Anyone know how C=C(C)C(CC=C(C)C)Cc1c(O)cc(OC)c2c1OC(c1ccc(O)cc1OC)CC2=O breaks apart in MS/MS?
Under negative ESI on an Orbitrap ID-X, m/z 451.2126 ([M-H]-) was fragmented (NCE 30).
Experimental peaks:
30-100% | 301.143 [C18H21O4-],149.061 [C9H9O2-]
5-30% | 451.211 [C27H31O6-]
0-5% | 319.154,257.154 [C17H21O2-],233.154 [C15H21O2-],175.040 [C10H7O3-],163.004 [C8H3O4-]
